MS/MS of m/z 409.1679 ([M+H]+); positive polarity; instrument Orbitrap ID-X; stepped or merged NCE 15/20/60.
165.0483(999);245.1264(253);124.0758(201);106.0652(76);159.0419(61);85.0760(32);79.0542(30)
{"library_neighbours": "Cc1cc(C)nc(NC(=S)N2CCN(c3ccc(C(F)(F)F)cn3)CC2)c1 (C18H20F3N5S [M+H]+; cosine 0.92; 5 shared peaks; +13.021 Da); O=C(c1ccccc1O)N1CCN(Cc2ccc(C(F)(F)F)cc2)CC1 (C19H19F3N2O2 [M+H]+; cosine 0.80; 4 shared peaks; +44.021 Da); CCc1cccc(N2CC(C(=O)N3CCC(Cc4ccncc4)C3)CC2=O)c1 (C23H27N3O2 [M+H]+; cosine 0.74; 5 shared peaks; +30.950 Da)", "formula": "C20H23F3N4S", "fragments": "245.1264 C12H16F3N2+, 165.0483 C8H9N2S+, 106.0652 C7H8N+", "smiles": "Cc1cc(C)nc(NC(=S)N2CCN(Cc3ccc(C(F)(F)F)cc3)CC2)c1"}
